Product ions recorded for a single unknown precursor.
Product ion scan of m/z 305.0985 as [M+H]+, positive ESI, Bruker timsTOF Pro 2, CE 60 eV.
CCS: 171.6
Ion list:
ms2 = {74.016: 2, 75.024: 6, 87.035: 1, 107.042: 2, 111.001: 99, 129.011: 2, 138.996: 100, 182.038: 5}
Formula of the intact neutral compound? C12H15ClF2N4O. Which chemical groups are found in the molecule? amide, guanidine, benzene ring, aryl chloride. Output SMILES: NC(=NCCNC(=O)c1ccc(Cl)cc1)NCC(F)F.
